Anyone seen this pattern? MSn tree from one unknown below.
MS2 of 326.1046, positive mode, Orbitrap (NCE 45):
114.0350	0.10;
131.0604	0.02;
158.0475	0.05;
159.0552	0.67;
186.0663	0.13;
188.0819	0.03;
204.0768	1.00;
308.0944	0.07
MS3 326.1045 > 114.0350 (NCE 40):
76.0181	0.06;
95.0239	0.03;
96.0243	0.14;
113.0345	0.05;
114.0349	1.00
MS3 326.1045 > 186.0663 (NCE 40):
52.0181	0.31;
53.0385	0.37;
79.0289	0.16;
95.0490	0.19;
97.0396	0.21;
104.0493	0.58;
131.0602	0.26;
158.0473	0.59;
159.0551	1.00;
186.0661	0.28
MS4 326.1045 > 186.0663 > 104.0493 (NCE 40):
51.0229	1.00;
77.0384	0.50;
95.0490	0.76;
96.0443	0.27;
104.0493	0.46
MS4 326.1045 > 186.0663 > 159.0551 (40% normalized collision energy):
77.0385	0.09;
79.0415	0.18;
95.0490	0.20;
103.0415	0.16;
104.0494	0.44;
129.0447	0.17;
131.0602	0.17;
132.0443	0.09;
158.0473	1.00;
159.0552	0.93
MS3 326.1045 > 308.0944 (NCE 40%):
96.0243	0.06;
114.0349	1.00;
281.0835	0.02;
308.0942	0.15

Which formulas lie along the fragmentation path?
C16H13FN5O2+ -(C6H5FN2O)-> C10H8N3O+ -(C3H2N2O)-> C7H6N+
C16H13FN5O2+ -(C6H5FN2O)-> C10H8N3O+ -(CHN)-> C9H7N2O+
C16H13FN5O2+ -(H2O)-> C16H11FN5O+
{"adduct": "[M+H]+", "formula": "C16H12FN5O2", "smiles": "Cc1cc(Oc2cncnc2)cc(C(=O)Nc2ccc(F)cn2)n1", "name": "Auglurant"}
